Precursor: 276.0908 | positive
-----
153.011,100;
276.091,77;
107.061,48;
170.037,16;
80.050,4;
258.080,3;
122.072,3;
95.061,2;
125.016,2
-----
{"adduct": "[M+H]+", "formula": "C14H14ClN3O", "fragments": "170.037 C8H9ClNO+, 153.011 C8H6ClO+, 107.061 C6H7N2+, 80.050 C5H6N+", "rdbe": "9", "smiles": "Cc1ccc(Cl)cc1C(=O)N1CCc2nc[nH]c2C1", "instrument": "Bruker timsTOF Pro 2", "collision_energy": "20 eV", "ccs": "170.6"}
